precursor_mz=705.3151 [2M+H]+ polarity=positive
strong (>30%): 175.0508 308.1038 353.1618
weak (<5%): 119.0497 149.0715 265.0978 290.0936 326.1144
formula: C19H20N4O3
fragments: 353.1618 C19H21N4O3+, 308.1038 C17H14N3O3+, 175.0508 C9H7N2O2+
smiles: CCNC(=O)c1cccc(CNC(=O)c2cn(C)nc2-c2ccoc2)c1
name: N-{[3-(ethylcarbamoyl)phenyl]methyl}-3-(furan-3-yl)-1-methyl-1H-pyrazole-4-carboxamide
instrument: Bruker timsTOF Pro 2
collision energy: 20/40/60 eV combined
ccs: 250.9
